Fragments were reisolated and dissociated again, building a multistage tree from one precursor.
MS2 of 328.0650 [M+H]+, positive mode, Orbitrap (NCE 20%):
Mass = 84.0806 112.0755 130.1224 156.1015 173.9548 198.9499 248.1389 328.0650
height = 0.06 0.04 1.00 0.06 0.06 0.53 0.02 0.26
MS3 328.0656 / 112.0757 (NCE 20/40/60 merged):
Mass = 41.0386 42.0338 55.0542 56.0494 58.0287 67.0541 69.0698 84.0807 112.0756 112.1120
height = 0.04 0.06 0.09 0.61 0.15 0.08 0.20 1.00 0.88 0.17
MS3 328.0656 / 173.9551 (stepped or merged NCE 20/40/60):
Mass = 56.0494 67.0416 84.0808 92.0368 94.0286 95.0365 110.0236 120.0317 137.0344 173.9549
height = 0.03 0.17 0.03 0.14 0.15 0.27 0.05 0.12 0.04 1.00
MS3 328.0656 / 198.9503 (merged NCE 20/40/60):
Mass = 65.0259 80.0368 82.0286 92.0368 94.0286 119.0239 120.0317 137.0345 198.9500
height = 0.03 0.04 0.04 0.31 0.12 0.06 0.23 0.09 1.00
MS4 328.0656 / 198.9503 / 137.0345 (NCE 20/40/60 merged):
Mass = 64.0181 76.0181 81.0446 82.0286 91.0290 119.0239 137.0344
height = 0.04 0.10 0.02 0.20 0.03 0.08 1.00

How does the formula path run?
C13H19BrN3O2+, minus C7H9BrN2O gives C6H10NO+
C13H19BrN3O2+, minus C7H15NO gives C6H4BrN2O+
1. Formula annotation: C13H18BrN3O2
2. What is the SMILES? CCOCC1CCN(C(=O)Nc2ccncc2Br)C1
